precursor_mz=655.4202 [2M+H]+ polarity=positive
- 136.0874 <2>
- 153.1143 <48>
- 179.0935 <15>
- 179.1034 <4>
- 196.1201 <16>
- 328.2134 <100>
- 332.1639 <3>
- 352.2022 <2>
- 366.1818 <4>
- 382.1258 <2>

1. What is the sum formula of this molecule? C18H25N5O
2. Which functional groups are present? urea, benzene ring
3. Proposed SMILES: Cc1cc(C)cc(C(C)NC(=O)NCc2nnc3n2CCCC3)c1
4. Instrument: Bruker timsTOF Pro 2
5. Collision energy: 40 eV
6. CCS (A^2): 253.9
